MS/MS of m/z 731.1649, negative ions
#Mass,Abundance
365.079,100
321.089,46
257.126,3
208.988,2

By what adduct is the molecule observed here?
[2M-H]-
Formula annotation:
C14H17F3N2O4S
Calculate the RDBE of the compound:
6
SMILES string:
S(=O)(=O)(c1ccc(C(F)(F)F)cc1)N1CCN(C(C)C(=O)O)CC1
MS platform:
Bruker timsTOF Pro 2
Which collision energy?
stepped 20/40/60 eV
Collision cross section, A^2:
241.0
